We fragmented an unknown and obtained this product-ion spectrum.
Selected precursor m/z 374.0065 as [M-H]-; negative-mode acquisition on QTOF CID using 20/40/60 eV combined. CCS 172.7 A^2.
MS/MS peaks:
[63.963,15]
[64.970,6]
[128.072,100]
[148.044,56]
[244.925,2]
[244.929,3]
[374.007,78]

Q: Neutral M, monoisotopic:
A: 375.0140
Q: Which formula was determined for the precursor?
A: C14H17BrNO4S-
Q: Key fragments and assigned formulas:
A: 244.929 C8H6BrO2S-; 148.044 C5H10NO2S-; 128.072 C6H10NO2-; 64.970 HO2S-; 63.963 O2S-
Q: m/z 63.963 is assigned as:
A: O2S-
Q: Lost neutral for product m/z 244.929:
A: C6H11NO2
Q: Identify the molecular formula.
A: C14H18BrNO4S
Q: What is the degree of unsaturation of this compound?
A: 6
Q: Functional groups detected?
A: carboxylic acid, sulfonamide, benzene ring, piperidine, aryl bromide
Q: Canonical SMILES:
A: S(=O)(=O)(CCc1ccccc1Br)N1CCCC(C(=O)O)C1
